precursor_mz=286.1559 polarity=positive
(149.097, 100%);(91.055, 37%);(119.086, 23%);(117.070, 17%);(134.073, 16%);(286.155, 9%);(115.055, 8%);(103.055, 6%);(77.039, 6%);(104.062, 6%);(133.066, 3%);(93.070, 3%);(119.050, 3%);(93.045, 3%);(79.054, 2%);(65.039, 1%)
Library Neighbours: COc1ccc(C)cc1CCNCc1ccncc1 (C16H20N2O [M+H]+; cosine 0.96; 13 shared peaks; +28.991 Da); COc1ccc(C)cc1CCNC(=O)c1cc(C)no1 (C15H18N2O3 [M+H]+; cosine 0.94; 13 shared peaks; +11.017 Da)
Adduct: [M+H]+
Neutral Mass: 285.1477
Formula: C16H19N3O2
Fragments: 149.097 C10H13O+; 119.086 C9H11+; 91.055 C7H7+
Diagnostic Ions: 91.055 = benzyl/tropylium; 77.039 = phenyl
Smiles: COc1ccc(C)cc1CCNC(=O)c1cnc(C)cn1
Instrument: Bruker timsTOF Pro 2
Collision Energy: stepped 20/40/60 eV
Ccs: 167.1
